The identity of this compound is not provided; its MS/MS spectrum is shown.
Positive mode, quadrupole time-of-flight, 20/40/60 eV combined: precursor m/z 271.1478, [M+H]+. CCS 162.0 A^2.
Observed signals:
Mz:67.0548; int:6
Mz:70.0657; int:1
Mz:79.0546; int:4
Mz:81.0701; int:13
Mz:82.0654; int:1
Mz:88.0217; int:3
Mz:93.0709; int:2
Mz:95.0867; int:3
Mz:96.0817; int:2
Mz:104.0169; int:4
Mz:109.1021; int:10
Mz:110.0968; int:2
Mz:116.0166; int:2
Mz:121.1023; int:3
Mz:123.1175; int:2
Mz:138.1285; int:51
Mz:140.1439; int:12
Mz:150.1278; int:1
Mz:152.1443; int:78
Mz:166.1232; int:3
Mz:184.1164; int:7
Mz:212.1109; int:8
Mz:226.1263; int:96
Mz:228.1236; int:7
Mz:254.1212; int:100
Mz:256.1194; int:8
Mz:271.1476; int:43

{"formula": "C13H22N2O2S", "smiles": "NC(=O)CSCC(=O)N1CCC2CCCCC2C1"}
